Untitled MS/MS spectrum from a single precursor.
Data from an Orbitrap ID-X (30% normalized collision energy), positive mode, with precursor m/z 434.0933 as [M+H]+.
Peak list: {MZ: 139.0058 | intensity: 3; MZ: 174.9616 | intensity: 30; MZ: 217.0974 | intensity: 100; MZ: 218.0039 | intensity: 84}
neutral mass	433.0863
fragments	218.0039 C8H9ClNO2S+; 217.0974 C12H13N2O2+; 174.9616 C6H4ClO2S+
formula	C20H20ClN3O4S
groups	sulfonamide, benzene ring, aryl chloride
smiles	CCOc1ccc(-c2ccc(OCCNS(=O)(=O)c3ccccc3Cl)nn2)cc1
